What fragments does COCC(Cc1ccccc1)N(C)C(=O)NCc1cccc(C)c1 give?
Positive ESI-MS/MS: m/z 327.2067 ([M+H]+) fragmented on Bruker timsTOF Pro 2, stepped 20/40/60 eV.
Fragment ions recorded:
91.054:100[C7H7+] 180.139:89[C11H18NO+] 148.113:27[C10H14N+] 117.070:26[C9H9+] 105.070:11[C8H9+] 295.181:6[C19H23N2O+] 115.055:3[C9H7+]
Ion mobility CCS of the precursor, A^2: 179.6
